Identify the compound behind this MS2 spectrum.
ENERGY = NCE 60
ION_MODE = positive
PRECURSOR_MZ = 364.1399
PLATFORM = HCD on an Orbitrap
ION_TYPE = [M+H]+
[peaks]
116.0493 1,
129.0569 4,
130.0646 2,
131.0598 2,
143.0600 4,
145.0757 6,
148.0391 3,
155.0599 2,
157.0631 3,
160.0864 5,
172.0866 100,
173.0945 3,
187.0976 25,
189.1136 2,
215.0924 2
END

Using [M+H]+, the arithmetic 364.1399 - 1.0073 gives 363.1326 Da for M.
Accurate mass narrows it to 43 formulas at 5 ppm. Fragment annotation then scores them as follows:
C14H18ClN9O +0.9 ppm, 100%
C19H17N5O3 -1.4 ppm, 100%
C13H18N9O2P +1.4 ppm, 100%
Candidate C19H17N5O3 preferred (-1.4 ppm, RDBE 14); candidates such as C14H18ClN9O achieve the same coverage only with more heteroatom kinds.
Subformula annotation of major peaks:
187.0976 C10H11N4+, loss of C9H7NO3
172.0866 C10H10N3+, loss of C9H8N2O3
160.0864 C9H10N3+, loss of C10H8N2O3
148.0391 C8H6NO2+, loss of C11H12N4O
143.0600 C9H7N2+, loss of C10H11N3O3
Bond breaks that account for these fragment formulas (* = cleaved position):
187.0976 *NCc1cc(-c2cccnc2)nn1C
172.0866 *Cc1cc(-c2cccnc2)nn1C
160.0864 *c1cc(-c2cccnc2)nn1C
148.0391 *Cn1c(=O)oc2ccccc21
The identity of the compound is Cn1nc(-c2cccnc2)cc1CNC(=O)Cn1c(=O)oc2ccccc21, formula C19H17N5O3.
